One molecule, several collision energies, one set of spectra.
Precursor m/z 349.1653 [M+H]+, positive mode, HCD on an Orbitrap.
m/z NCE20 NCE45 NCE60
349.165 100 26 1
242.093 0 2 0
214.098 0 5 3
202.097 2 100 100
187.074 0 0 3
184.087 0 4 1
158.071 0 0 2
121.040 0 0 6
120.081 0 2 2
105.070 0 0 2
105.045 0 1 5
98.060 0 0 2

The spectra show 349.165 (C20H21N4O2+) as the strongest signal at low energy, with 202.097 (C11H12N3O+) taking its place at high energy.
Question: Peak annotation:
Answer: 202.097 C11H12N3O+
Question: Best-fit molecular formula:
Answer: C20H20N4O2
Question: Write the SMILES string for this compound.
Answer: CCc1cc(=O)n(CC(=O)Nc2ccccc2C)c(-c2ccncc2)n1
